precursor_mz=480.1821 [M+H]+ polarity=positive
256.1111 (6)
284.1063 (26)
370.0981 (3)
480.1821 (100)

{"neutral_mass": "479.1758", "candidate_formulas": "C23H31ClN3O4P (+1.6 ppm), C22H30ClN5O3S (-2.0 ppm), C19H30F5NO5S (-3.5 ppm); 124 CHNOPSFCl formulas within 5 ppm", "formula": "C22H30ClN5O3S", "name": "1-(3-CHLOROPHENYL)-4-(1-{[1-(PROPAN-2-YL)-1H-IMIDAZOL-4-YL]SULFONYL}PIPERIDINE-4-CARBONYL)PIPERAZINE", "smiles": "CC(C)n1cnc(S(=O)(=O)N2CCC(C(=O)N3CCN(c4cccc(Cl)c4)CC3)CC2)c1", "instrument": "Orbitrap ID-X", "collision_energy": "NCE 20"}
